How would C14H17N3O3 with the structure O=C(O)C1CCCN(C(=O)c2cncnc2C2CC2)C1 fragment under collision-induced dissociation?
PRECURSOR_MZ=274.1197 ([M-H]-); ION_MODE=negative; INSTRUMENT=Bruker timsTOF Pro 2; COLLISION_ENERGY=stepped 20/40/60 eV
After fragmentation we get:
{"productMz": [93.0461,117.0465,119.0619,230.1304,274.1198], "I": [0.03,0.15,0.83,1.00,0.44]}
CCS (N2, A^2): 165.1
